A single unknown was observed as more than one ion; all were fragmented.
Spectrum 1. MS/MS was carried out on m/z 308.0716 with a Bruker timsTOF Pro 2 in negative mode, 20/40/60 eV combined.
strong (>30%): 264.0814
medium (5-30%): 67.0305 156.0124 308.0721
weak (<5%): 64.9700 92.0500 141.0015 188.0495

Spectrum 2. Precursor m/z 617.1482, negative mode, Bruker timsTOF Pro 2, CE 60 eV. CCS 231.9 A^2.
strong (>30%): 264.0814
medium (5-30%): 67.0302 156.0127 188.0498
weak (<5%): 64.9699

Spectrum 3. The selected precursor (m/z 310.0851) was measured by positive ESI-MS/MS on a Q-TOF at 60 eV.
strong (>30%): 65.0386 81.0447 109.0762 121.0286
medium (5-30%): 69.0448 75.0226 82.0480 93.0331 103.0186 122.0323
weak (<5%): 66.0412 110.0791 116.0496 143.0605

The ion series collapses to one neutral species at 309.0789 from 308.0716 as [M-H]-, 309.0777 from 617.1482 as [2M-H]-, 309.0778 from 310.0851 as [M+H]+.
Write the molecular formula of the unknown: C13H15N3O4S. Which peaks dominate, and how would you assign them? from the [M-H]- precursor, 264.0814 C12H14N3O2S-; 188.0495 C6H10N3O2S-; 156.0124 C6H6NO2S-; 92.0500 C6H6N-; 67.0305 C3H3N2-. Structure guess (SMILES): O=C(O)c1cccc(S(=O)(=O)NCCCn2cccn2)c1.
